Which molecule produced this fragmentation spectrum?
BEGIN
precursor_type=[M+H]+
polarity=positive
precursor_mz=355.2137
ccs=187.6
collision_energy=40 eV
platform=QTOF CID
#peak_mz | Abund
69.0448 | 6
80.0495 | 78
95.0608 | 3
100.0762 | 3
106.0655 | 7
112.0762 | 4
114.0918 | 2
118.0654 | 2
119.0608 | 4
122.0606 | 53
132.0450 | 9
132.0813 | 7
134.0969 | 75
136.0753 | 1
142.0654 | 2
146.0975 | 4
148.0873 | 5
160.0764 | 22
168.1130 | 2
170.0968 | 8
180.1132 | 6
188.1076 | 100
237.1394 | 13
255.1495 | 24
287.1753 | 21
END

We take [M+H]+, so the intact neutral weighs 355.2137 - 1.0073 = 354.2064 Da.
Candidates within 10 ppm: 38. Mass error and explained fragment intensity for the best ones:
C17H27FN4O3 -0.8 ppm, 85%
C20H26N4O2 +2.4 ppm, 100%
C15H27ClN8 +4.8 ppm, 88%
C13H23FN10O +6.7 ppm, 100%
Tie-break: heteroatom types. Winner C20H26N4O2 (+2.4 ppm, RDBE 10); runner-up C13H23FN10O needs more element kinds.
How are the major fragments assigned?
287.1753 C17H23N2O2+, loss of C3H4N2
255.1495 C16H19N2O+, loss of C4H8N2O
237.1394 C16H17N2+, loss of C4H10N2O2
188.1076 C12H14NO+, loss of C8H13N3O
160.0764 C10H10NO+, loss of C10H17N3O
134.0969 C9H12N+, loss of C11H15N3O2
132.0450 C8H6NO+, loss of C12H21N3O
122.0606 C7H8NO+, loss of C13H19N3O
80.0495 C5H6N+, loss of C15H21N3O2
Parts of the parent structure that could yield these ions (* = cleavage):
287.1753 *C1CC(OC)CN1CCC(=O)N1CCCc2ccccc21
255.1495 *C1CC(*)N(CCC(=O)N2CCCc3ccccc32)C1
188.1076 *CCC(=O)N1CCCc2ccccc21
160.0764 *C(=O)N1CCCc2ccccc21
In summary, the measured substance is COC1CC(c2ncc[nH]2)N(CCC(=O)N2CCCc3ccccc32)C1, of composition C20H26N4O2.
